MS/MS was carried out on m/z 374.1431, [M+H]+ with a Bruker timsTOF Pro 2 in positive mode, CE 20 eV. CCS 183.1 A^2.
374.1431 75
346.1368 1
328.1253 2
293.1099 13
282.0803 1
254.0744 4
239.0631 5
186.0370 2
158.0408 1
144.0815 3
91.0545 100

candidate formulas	C18H17F2N5O2 (+2.1 ppm), C15H21ClF5N3 (+3.8 ppm), C17H21F2NO6 (+5.7 ppm), C24H15N5 (+8.2 ppm), C10H18F3N7O5 (+9.8 ppm); 90 CHNOPSFCl formulas within 10 ppm
formula	C18H17F2N5O2
precursor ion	C18H18F2N5O2+
smiles	O=C(c1cccc(OCC(F)F)n1)N(Cc1ccccc1)Cc1c[nH]nn1
